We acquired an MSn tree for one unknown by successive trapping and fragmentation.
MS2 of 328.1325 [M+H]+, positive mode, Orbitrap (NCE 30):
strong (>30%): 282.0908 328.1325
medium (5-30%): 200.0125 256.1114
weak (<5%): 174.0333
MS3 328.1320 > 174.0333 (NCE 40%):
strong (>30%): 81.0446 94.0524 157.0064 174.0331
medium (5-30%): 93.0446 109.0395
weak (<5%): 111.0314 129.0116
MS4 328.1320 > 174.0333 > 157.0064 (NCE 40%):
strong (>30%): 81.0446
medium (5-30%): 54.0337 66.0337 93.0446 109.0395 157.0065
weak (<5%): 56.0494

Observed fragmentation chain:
C14H22N3O4S+ -(C9H14O2)-> C5H8N3O2S+ -(H3N)-> C5H5N2O2S+
Q: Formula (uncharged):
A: C14H21N3O4S
Q: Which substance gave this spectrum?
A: ethyl [4-(cyclohexylamino)-3-pyridinyl]sulfonylcarbamate
Q: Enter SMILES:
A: CCOC(=O)NS(=O)(=O)c1cnccc1NC1CCCCC1
